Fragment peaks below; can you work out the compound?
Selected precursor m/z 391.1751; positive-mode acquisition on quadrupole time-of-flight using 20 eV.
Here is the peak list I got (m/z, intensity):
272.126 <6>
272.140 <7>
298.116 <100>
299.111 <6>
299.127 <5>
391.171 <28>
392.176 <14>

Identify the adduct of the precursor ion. [M+Na]+. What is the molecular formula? C20H24N4O3. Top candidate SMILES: O=C(CNc1ccccc1N1CCC(O)CC1)NC(=O)Nc1ccccc1.
